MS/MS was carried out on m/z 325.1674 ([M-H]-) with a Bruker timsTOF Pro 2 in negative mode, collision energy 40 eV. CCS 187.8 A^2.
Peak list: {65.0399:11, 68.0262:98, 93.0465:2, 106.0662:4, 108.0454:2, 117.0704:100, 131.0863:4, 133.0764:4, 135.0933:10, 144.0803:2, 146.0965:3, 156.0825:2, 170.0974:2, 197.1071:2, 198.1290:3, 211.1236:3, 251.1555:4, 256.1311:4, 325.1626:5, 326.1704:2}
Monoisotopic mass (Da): 326.1743
Which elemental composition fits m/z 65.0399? C5H5-
What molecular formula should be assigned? C18H22N4O2
Unsaturation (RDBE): 10
Structural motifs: carboxylic acid, secondary amine, benzene ring
Deduced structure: C1(n2ccnn2)CC(C(=O)O)CC1NCc1ccc(C2CC2)cc1
